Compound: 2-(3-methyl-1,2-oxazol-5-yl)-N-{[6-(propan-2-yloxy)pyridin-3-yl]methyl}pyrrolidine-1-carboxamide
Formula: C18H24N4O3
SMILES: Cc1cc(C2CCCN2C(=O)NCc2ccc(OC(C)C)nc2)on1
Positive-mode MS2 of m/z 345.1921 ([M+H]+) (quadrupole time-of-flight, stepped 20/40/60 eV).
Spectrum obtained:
dominant (> 30 %): 303.1457 [C15H19N4O3+]
intermediate (5–30 %): 70.0653 [C4H8N+] 96.0445 [C5H6NO+] 108.0447 [C6H6NO+] 112.0761 [C6H10NO+] 124.0762 [C7H10NO+] 133.0401 [C7H5N2O+] 151.0507 [C7H7N2O2+] 153.1029 [C8H13N2O+] 179.0820 [C9H11N2O2+] 196.1087 [C9H14N3O2+] 345.1924 [C18H25N4O3+]
minor (≤ 5 %): 80.0496 [C5H6N+] 82.0293 [C4H4NO+] 96.0811 [C6H10N+] 136.0762 [C8H10NO+]
CCS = 178.7
